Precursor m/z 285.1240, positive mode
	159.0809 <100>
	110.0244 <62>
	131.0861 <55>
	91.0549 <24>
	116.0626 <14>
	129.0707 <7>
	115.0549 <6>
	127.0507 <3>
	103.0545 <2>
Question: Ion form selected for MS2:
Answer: [M+H-H2O]+
Question: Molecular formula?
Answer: C16H18N2O4
Question: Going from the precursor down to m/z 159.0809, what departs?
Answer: C5H6N2O2
Question: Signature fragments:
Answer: 91.0549 = benzyl/tropylium
Question: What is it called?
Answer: 3-[(5-methyl-1,3-oxazol-4-yl)formamido]-2-[(3-methylphenyl)methyl]propanoic acid
Question: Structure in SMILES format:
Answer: Cc1cccc(CC(CNC(=O)c2ncoc2C)C(=O)O)c1
Question: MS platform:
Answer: Bruker timsTOF Pro 2
Question: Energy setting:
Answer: 40 eV
Question: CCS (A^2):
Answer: 164.1
